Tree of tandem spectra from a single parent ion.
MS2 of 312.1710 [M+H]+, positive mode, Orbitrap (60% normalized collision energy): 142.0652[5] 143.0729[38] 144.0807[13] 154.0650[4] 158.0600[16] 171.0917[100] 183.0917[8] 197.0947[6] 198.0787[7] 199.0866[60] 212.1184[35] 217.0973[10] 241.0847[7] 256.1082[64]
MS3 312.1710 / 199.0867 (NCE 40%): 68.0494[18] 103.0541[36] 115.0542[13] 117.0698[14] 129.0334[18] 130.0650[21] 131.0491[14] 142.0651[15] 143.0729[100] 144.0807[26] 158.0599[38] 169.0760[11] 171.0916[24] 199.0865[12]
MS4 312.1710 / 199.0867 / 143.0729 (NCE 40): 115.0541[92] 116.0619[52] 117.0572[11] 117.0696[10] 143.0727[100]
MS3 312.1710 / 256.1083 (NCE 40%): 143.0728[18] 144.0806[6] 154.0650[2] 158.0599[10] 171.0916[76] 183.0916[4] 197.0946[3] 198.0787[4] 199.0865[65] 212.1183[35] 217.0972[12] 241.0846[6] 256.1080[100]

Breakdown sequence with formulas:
C18H22N3O2+, minus C4H8 gives C14H14N3O2+
1. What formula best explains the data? C18H21N3O2
2. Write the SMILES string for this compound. Cn1c(=O)c2c(-c3ccccc3)n(C(C)(C)C)cc2n(C)c1=O
